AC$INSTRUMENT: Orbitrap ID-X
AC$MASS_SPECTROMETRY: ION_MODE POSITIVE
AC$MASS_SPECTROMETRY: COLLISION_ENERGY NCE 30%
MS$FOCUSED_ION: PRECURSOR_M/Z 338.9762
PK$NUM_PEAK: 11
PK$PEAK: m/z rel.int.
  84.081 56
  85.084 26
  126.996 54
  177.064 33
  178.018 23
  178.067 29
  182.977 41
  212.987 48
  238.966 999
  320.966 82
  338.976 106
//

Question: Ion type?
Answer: [M+H]+
Question: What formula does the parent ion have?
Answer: C14H9Cl2N2O2S+
Question: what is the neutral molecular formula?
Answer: C14H8Cl2N2O2S
Question: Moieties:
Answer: amide; benzene ring; furan; thiazole; aryl chloride
Question: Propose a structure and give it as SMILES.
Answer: O=C(Nc1nccs1)c1ccc(-c2ccc(Cl)cc2Cl)o1
